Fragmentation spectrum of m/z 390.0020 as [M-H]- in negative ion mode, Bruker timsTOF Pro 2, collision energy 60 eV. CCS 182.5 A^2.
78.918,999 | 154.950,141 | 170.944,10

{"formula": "C14H18BrNO5S", "diagnostic_ions": "78.918 = bromide", "smiles": "CN(CC1CCCOC1)S(=O)(=O)c1ccc(C(=O)O)cc1Br"}
